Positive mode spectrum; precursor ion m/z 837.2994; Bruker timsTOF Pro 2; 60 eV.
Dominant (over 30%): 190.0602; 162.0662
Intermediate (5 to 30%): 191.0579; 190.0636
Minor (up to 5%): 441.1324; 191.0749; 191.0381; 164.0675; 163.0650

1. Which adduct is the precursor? [2M+H]+
2. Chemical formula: C23H22N4O2S
3. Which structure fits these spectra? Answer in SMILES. n1ccc2[nH]c(C)c(CC(=O)Nc3ccc(Sc4ccc(C)cc4C)cc3)c(=O)n12
